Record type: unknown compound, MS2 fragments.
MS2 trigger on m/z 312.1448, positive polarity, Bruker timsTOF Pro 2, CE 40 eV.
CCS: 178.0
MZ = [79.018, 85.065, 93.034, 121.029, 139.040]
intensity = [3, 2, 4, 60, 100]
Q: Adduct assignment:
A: [M+H]+
Q: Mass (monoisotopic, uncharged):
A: 311.1369
Q: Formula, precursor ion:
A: C15H22NO6+
Q: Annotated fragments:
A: 139.040 C7H7O3+, 121.029 C7H5O2+, 93.034 C6H5O+
Q: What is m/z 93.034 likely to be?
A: C6H5O+
Q: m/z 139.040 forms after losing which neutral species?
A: C8H15NO3
Q: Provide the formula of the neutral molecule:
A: C15H21NO6
Q: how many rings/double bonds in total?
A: 6
Q: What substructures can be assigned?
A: carboxylic acid; amide; furan
Q: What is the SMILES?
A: OC(=O)c1cc(CNC(=O)CCOCC2CCCO2)oc1C
